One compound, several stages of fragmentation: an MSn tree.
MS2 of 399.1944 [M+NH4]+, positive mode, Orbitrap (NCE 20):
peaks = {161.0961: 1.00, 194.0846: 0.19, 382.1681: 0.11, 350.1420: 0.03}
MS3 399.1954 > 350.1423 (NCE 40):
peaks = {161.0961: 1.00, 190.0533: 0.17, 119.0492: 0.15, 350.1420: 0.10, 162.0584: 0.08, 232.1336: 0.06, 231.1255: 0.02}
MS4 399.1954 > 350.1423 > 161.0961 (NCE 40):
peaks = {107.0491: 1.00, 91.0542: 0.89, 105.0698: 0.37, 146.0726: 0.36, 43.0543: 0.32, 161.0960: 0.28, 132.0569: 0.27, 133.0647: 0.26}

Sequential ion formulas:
C19H31N2O5S+ -(CH7NO)-> C18H24NO4S+ -(C7H11NO3S)-> C11H13O+
- Which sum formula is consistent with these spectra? C19H27NO5S
- What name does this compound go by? N-(1,1-dioxo-1lambda6-thiolan-3-yl)-N-(2-methoxyethyl)-2,2-dimethyl-3,4-dihydro-2H-1-benzopyran-4-carboxamide
- Output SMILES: COCCN(C(=O)C1CC(C)(C)Oc2ccccc21)C1CCS(=O)(=O)C1
